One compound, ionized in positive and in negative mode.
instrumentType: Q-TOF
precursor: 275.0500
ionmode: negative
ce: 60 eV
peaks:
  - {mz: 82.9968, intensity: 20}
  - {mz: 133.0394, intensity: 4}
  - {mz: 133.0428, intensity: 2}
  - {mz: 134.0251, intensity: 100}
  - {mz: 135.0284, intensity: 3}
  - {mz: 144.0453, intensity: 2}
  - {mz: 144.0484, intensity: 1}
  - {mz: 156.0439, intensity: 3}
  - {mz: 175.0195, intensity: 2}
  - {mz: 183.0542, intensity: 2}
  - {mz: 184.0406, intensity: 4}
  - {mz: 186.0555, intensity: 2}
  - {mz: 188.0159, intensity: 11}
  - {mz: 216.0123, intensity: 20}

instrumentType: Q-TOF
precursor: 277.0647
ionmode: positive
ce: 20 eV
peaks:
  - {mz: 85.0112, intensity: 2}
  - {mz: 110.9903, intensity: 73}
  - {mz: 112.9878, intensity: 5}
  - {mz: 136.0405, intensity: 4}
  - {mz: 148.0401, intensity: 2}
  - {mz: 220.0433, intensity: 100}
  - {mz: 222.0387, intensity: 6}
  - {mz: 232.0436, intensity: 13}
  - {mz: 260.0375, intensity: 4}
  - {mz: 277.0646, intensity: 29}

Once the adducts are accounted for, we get 276.0573 from 275.0500 as [M-H]-; 276.0574 from 277.0647 as [M+H]+.
1. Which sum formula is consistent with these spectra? C13H12N2O3S
2. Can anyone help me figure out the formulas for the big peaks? from the [M+H]+ precursor, 260.0375 C13H10NO3S+; 232.0436 C12H10NO2S+; 220.0433 C11H10NO2S+; 136.0405 C7H6NO2+; 110.9903 C5H3OS+
3. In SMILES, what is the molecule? NC(=O)COc1cccc(NC(=O)c2ccsc2)c1
